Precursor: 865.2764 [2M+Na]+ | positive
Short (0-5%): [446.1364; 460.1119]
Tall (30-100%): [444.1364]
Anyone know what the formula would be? C23H23N3O3S
Which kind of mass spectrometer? Bruker timsTOF Pro 2
Energy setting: 20 eV
Collision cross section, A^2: 269.1
